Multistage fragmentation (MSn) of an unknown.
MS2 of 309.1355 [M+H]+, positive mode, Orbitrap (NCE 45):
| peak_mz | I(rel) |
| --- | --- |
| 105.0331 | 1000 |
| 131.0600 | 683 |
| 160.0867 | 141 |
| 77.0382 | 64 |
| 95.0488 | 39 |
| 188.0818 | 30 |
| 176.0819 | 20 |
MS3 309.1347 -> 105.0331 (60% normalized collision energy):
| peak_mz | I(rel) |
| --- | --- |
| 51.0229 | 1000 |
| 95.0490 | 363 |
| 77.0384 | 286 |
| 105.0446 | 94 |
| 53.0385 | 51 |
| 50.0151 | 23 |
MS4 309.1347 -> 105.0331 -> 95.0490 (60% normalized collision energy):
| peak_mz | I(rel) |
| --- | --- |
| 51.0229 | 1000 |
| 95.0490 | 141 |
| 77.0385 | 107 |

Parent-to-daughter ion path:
C17H17N4O2+ -(C10H12N4O)-> C7H5O+
{"formula": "C17H16N4O2", "smiles": "NC(=O)Cn1c(CNC(=O)c2ccccc2)nc2ccccc21"}
